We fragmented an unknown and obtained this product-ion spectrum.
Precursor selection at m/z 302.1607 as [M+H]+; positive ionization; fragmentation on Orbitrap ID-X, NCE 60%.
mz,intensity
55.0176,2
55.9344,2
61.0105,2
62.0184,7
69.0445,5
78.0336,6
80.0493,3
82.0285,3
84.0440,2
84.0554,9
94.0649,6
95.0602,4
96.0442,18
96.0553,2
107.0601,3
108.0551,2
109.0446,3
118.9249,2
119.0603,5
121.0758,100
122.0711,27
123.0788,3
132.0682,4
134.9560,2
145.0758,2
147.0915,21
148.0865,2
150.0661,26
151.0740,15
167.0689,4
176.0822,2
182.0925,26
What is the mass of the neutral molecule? 301.1539
Formula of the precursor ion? C15H20N5O2+
Which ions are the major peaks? 182.0925 C8H12N3O2+, 150.0661 C7H8N3O+, 147.0915 C9H11N2+, 122.0711 C6H8N3+, 121.0758 C7H9N2+
Give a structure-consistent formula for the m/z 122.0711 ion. C6H8N3+
Fragment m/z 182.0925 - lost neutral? C7H8N2
Candidate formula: C15H19N5O2
What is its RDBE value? 9
Which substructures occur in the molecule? methoxy; pyridine; piperazine; pyrimidine
SMILES: COCc1cc(=O)nc(N2CCN(c3ccccn3)CC2)[nH]1
